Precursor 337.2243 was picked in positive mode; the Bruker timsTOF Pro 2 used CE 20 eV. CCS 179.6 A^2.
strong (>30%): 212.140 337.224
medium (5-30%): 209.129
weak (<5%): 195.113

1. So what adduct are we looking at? [M+H]+
2. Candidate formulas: C17H28N4O3 (+2.6 ppm), C15H30F2N4S (+3.3 ppm), C11H29N8O2P (+5.7 ppm), C10H25FN10O2 (+7.2 ppm), C17H31ClF2N2 (+7.9 ppm); 18 CHNOPSFCl formulas within 10 ppm
3. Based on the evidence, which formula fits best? C17H28N4O3
4. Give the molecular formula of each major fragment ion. 212.140 C10H18N3O2+, 209.129 C11H17N2O2+
5. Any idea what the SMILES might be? CCN(Cc1ccoc1)C(=O)NCCCN1CCCC(C(N)=O)C1
